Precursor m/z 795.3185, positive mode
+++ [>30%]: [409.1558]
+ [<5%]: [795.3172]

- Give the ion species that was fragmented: [2M+Na]+
- Exact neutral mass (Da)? 386.1664
- Deduce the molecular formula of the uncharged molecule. C21H26N2O3S
- Which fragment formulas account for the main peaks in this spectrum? 409.1558 C21H26N2NaO3S+
- Which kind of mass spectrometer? Bruker timsTOF Pro 2
- Energy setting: 20 eV
- Collision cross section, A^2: 263.0
